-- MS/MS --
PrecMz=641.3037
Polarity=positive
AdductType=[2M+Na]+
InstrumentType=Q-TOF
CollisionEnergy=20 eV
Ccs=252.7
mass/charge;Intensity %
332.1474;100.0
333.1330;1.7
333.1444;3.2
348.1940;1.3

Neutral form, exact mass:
309.1576
Q: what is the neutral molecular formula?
C16H23NO5
Major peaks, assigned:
332.1474 C16H23NNaO5+
